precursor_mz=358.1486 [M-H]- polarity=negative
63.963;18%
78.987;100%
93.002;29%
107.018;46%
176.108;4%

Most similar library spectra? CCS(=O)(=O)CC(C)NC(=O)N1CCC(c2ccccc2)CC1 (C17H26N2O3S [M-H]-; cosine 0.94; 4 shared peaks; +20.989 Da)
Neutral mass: 359.1555
What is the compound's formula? C20H25NO3S
Write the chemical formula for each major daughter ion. 176.108 C11H14NO-; 107.018 C3H7O2S-; 93.002 C2H5O2S-; 78.987 CH3O2S-; 63.963 O2S-
Q: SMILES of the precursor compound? CC(NC(=O)C(C)S(=O)(=O)CCCc1ccccc1)c1ccccc1
MS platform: Bruker timsTOF Pro 2
CE: 40 eV
CCS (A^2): 187.5
